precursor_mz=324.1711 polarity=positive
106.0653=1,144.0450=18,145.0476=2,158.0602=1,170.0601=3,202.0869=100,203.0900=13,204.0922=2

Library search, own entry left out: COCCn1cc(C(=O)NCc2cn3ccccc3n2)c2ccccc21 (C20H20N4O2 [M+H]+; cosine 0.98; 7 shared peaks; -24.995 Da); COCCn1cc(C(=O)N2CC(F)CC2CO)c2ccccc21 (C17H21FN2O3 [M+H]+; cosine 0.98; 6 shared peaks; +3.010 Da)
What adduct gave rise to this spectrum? [M+H]+
State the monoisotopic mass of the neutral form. 323.1634
State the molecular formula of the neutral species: C19H21N3O2
For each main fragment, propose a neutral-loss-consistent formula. 202.0869 C12H12NO2+; 144.0450 C9H6NO+
Please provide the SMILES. COCCn1cc(C(=O)NC(C)c2ccccn2)c2ccccc21
Which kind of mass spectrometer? Bruker timsTOF Pro 2
Collision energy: 40 eV
CCS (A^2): 180.8
